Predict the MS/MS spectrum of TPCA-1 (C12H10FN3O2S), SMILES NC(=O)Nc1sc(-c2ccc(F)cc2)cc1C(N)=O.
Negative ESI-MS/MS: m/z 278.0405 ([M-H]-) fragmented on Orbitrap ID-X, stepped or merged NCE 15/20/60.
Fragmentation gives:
strong (>30%): 192.0287 [C10H7FNS-] 201.0467 235.0341 [C11H8FN2OS-]
medium (5-30%): 278.0399 [C12H9FN3O2S-]
weak (<5%): 41.9983 [CNO-]
